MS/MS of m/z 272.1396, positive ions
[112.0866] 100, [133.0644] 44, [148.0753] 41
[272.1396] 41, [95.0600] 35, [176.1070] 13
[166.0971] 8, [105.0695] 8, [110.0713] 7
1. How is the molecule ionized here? [M+H]+
2. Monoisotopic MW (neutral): 271.1321
3. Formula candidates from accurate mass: C7H19ClFN7O (-0.1 ppm), C15H17N3O2 (+0.9 ppm), C12H18FN3O3 (-3.3 ppm), C7H21N5O4S (+3.3 ppm), C10H18ClN7 (+4.1 ppm); 9 CHNOPSFCl formulas within 5 ppm
4. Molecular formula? C15H17N3O2
5. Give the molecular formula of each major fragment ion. 166.0971 C8H12N3O+; 148.0753 C9H10NO+; 133.0644 C9H9O+; 112.0866 C5H10N3+; 95.0600 C5H7N2+
6. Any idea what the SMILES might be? Cc1n[nH]c(C)c1NC(=O)C1COc2ccccc2C1
7. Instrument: Orbitrap ID-X
8. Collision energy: 30% (normalized)
